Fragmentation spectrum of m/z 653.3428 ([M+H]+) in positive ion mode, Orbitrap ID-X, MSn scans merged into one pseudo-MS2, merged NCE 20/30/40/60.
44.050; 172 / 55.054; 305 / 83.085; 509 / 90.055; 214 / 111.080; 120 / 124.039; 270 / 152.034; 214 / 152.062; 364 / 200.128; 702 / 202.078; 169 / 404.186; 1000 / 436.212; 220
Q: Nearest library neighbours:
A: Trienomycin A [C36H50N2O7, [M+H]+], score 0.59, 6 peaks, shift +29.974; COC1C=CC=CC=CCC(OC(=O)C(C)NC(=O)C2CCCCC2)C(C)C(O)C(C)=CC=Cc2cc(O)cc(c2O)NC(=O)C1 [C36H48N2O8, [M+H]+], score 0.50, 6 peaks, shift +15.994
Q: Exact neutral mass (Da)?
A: 652.3360
Q: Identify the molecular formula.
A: C36H48N2O9
Q: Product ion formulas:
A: 404.186 C25H26NO4+, 200.128 C10H18NO3+, 83.085 C6H11+
Q: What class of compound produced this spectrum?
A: Carboxylic acids and derivatives
Q: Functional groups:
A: ester; amide; lactam; ketone; alcohol; methoxy
Q: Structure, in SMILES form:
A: COC1C=CC=CC=CCC(OC(=O)C(C)NC(=O)C2CCCCC2)C(C)C(O)C(C)=CCCC2=C(O)C(=O)C=C(NC(=O)C1)C2=O
Q: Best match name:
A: Hydroxymycotrienin A
